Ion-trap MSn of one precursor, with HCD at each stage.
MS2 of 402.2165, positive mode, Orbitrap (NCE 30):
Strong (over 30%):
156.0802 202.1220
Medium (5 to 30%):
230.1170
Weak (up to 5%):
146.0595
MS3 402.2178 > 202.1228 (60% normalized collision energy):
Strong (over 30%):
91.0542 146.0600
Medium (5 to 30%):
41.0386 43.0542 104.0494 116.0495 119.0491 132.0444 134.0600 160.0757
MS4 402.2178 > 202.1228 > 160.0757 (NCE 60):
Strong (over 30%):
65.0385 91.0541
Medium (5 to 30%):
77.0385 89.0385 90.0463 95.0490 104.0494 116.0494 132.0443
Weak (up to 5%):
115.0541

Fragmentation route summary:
C25H28N3O2+ -(C12H12N2O)-> C13H16NO+ -(C3H6)-> C10H10NO+
Give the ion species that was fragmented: [M+H]+. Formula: C25H27N3O2. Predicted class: Organic acids and derivatives > Carboxylic acids and derivatives > Amino acids, peptides, and analogues. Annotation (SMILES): c1ccc2c(c1)C(=O)N(C(CC(C)C)C(=O)N1CCc3[nH]c4ccccc4c3C1)C2.
